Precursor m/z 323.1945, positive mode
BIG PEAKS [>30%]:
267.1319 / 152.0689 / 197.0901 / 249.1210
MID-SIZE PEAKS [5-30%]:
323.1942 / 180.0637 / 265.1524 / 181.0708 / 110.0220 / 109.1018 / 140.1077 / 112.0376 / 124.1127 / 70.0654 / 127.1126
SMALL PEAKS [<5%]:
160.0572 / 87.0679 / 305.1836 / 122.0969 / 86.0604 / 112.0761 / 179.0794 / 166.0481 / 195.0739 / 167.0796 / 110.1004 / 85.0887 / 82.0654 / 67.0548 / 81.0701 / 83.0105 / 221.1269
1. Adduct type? [M+H]+
2. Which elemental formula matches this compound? C15H25F3N2O2
3. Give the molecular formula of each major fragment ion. 267.1319 C11H18F3N2O2+, 249.1210 C11H16F3N2O+, 197.0901 C7H12F3N2O+, 180.0637 C7H9F3NO+, 152.0689 C6H9F3N+
4. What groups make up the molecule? lactam, secondary amine, trifluoromethyl
5. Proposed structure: CC1(C)CC(NC2CCCN(CC(F)(F)F)C2=O)C(C)(C)O1
6. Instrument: Bruker timsTOF Pro 2
7. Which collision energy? 20/40/60 eV combined
8. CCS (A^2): 173.0
